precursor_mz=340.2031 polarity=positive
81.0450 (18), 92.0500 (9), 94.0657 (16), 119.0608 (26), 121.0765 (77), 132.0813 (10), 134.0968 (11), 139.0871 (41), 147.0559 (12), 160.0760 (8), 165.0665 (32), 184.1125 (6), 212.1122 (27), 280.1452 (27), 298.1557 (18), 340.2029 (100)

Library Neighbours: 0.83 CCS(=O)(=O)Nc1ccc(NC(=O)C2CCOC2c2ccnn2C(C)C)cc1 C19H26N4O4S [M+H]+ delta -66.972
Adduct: [M+H]+
Formula: C20H25N3O2
Neutral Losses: C3H6 (propene) to 298.1557
Groups: amide; benzene ring; pyrazole
Smiles: CC(C)n1nccc1C1OCCC1C(=O)Nc1ccc2c(c1)CCC2
Instrument: Bruker timsTOF Pro 2
Collision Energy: stepped 20/40/60 eV
Ccs: 190.2
